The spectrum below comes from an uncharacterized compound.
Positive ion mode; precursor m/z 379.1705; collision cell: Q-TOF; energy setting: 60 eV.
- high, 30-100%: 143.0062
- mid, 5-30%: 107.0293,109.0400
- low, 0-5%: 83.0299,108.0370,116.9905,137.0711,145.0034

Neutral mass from [M+H]+: 379.1705 - 1.0073 = 378.1632 Da.
Considering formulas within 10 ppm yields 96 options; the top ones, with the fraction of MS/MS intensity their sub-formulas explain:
C15H25F2N4O3P 0.0 ppm, 98%
C14H21F3N6O3 +1.3 ppm, 98%
C19H24ClFN4O +2.5 ppm, 100%
C18H24FN4O2P +3.0 ppm, 100%
C17H20F2N6O2 +4.3 ppm, 99%
Tied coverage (C19H24ClFN4O / C18H24FN4O2P). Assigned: C19H24ClFN4O | +2.5 ppm | RDBE 9
Fragment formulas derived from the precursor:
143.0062 C7H5ClF+, loss of C12H20N4O
137.0711 C7H9N2O+, loss of C12H16ClFN2
109.0400 C5H5N2O+, loss of C14H20ClFN2
107.0293 C7H4F+, loss of C12H21ClN4O
For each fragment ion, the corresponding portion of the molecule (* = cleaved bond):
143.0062 *Cc1c(F)cccc1Cl
137.0711 *C(=O)c1cc(C)nn1CC
109.0400 *C(=O)c1cc(C)nn1*
107.0293 *Cc1c(*)cccc1F
Output: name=N-{1-[(2-chloro-6-fluorophenyl)methyl]piperidin-4-yl}-1-ethyl-3-methyl-1H-pyrazole-5-carboxamide; formula=C19H24ClFN4O; smiles=CCn1nc(C)cc1C(=O)NC1CCN(Cc2c(F)cccc2Cl)CC1
